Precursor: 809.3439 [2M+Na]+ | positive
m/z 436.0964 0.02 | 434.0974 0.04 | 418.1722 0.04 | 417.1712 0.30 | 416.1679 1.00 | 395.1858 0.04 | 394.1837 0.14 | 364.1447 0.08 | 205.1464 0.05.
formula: C19H22F3N5O
precursor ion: C38H44F6N10NaO2+
smiles: O=C(CN1CCCC(c2nncn2C2CC2)C1)Nc1cccc(C(F)(F)F)c1
instrument: Bruker timsTOF Pro 2
collision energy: 20/40/60 eV combined
ccs: 267.8
